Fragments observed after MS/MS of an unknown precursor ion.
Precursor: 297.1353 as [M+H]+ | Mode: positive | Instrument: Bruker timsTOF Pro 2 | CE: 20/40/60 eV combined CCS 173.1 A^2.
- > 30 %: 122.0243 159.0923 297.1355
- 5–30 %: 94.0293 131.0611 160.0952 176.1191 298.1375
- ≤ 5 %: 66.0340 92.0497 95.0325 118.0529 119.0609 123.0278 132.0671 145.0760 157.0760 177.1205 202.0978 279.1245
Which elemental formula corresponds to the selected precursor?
C16H17N4O2+
Which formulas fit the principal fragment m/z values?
176.1191 C10H14N3+; 159.0923 C10H11N2+; 131.0611 C8H7N2+; 122.0243 C6H4NO2+; 94.0293 C5H4NO+; 66.0340 C4H4N+
How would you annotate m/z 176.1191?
C10H14N3+
Which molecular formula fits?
C16H16N4O2
In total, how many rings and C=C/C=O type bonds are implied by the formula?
11
Translate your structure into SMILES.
O=C(NCCCc1nc2ccccc2[nH]1)c1ccc(O)nc1
